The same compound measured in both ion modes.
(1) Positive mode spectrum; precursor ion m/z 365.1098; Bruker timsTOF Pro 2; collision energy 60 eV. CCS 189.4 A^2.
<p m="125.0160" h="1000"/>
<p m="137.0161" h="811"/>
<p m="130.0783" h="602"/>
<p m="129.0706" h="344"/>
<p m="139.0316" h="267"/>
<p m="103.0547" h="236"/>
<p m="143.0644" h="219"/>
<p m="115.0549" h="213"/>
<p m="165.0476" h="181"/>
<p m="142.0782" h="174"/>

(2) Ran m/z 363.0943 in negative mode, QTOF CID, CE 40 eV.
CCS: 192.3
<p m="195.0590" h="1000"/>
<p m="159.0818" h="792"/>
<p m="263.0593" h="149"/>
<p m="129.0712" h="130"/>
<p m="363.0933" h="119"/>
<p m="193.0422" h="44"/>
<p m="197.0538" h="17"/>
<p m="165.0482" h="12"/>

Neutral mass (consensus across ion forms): 364.1025 from 365.1098 as [M+H]+, 364.1016 from 363.0943 as [M-H]-
What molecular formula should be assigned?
C18H21ClN2O2S
Write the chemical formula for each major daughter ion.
from the [M-H]- precursor, 195.0590 C11H12ClO-, 193.0422 C11H10ClO-, 159.0818 C11H11O-, 129.0712 C10H9-
Give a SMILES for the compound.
c1(NC(=O)C2(c3ccc(Cl)cc3)CCOCC2)ncc(C(C)C)s1
